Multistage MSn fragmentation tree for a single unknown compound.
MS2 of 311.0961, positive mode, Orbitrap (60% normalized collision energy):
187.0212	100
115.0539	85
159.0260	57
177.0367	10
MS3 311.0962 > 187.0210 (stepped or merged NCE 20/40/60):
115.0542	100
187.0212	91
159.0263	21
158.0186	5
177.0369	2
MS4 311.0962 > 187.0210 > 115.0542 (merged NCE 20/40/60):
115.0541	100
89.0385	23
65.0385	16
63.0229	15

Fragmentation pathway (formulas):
C16H15N4OS+ -(C5H8N4)-> C11H7OS+
ADDUCT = [M+H]+
FORMULA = C16H14N4OS
SMILES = O=C(c1ccc(-c2ccsc2)cc1)N1CC(n2nccn2)C1
